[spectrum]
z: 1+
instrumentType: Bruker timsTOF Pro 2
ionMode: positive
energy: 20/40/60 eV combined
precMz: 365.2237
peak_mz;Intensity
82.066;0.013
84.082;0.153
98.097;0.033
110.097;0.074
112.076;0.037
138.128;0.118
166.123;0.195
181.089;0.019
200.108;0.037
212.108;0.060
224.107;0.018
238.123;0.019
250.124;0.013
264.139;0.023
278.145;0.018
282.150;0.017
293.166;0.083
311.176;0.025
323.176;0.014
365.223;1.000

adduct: [M+H]+
formula: C23H28N2O2
smiles: COc1ccc(-c2ccccc2NC(=O)C2CCCN(C3CCC3)C2)cc1
